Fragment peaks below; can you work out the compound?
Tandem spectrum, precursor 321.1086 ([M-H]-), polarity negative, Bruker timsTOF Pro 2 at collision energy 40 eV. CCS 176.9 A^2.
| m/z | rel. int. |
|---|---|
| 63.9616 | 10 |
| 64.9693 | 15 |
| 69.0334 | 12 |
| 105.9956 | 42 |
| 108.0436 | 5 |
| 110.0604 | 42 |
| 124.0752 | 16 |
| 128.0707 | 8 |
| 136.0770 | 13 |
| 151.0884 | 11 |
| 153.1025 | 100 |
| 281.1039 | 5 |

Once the [M-H]- adduct is accounted for, M = 321.1086 + 1.0073 = 322.1159 Da.
Accurate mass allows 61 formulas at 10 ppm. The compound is C13H20F2N2O3S (-1.2 ppm, 4 rings plus double bonds).
Formulas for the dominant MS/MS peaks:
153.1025 C8H13N2O-, loss of C5H6F2O2S
136.0770 C8H10NO-, loss of C5H9F2NO2S
124.0752 C7H10NO-, loss of C6H9F2NO2S
110.0604 C6H8NO-, loss of C7H11F2NO2S
108.0436 C6H6NO-, loss of C7H13F2NO2S
64.9693 HO2S-, loss of C13H18F2N2O
63.9616 O2S-, loss of C13H19F2N2O
The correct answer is 1-(2,2-difluorocyclobutyl)-N-[1-(3,5-dimethyl-1,2-oxazol-4-yl)propan-2-yl]methanesulfonamide, C13H20F2N2O3S, SMILES Cc1noc(C)c1CC(C)NS(=O)(=O)CC1CCC1(F)F.
